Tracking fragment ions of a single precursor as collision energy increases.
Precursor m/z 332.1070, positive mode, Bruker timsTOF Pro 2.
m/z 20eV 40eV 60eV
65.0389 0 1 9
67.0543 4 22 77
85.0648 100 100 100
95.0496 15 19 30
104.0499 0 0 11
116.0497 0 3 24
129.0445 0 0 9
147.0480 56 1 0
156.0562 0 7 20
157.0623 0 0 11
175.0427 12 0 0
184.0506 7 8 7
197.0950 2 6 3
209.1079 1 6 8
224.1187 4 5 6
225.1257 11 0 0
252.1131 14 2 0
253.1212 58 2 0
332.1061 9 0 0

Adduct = [M+H]+
Formula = C16H17N3O3S
Smiles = CS(=O)(=O)C1(c2nc(-c3cccc4[nH]ccc34)no2)CCCC1
